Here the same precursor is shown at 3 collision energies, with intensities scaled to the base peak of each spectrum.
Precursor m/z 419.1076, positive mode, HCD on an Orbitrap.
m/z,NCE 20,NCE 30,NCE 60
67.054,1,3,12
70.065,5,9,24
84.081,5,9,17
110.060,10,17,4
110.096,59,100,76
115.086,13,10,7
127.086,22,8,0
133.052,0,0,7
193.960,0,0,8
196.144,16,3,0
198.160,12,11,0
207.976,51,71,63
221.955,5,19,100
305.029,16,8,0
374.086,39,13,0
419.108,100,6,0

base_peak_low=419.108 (C19H24BrN4O2+); base_peak_high=221.955 (C9H5BrNO+)
adduct: [M+H]+
formula: C19H23BrN4O2
smiles: NC(=O)C1CCCN1C1CCN(C(=O)c2cc3c(Br)cccc3[nH]2)CC1
